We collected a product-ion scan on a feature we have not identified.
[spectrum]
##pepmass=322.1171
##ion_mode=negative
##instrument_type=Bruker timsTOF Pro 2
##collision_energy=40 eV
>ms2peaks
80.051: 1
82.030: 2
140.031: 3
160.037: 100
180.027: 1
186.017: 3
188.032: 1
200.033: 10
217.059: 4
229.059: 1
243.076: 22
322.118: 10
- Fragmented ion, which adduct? [M-H]-
- State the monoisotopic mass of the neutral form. 323.1245
- Formula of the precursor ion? C16H15F3N3O-
- Annotated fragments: 243.076 C11H10F3N2O-; 200.033 C9H5F3NO-; 160.037 C7H5F3N-
- Deduce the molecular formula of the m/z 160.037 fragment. C7H5F3N-
- Neutral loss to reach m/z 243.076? C5H5N
- Molecular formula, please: C16H16F3N3O
- RDBE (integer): 9
- What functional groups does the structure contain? amide; tertiary amine; benzene ring; trifluoromethyl
- What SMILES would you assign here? O=C(CN1CCn2cccc2C1)Nc1ccc(C(F)(F)F)cc1
- Compound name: 2-{1H,2H,3H,4H-pyrrolo[1,2-a]pyrazin-2-yl}-N-[4-(trifluoromethyl)phenyl]acetamide
